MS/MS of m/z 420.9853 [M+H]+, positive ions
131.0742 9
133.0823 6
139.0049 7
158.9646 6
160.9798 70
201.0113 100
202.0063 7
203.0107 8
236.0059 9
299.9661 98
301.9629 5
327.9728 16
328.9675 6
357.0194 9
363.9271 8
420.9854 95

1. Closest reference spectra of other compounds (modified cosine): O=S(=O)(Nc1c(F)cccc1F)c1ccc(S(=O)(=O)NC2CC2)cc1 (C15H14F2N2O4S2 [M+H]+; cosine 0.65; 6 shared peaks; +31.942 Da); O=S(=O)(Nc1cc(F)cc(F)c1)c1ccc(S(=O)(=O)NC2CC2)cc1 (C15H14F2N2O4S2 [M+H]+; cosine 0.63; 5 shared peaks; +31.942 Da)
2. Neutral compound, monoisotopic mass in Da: 419.9772
3. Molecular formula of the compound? C15H14Cl2N2O4S2
4. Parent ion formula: C15H15Cl2N2O4S2+
5. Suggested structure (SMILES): O=S(=O)(Nc1cc(Cl)ccc1Cl)c1cccc(S(=O)(=O)NC2CC2)c1
6. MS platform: Bruker timsTOF Pro 2
7. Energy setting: 20 eV
8. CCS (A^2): 181.1
